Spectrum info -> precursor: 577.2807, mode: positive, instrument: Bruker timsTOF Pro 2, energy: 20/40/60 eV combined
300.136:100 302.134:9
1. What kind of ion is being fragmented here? [2M+Na]+
2. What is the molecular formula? C11H23N3O3S
3. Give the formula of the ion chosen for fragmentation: C22H46N6NaO6S2+
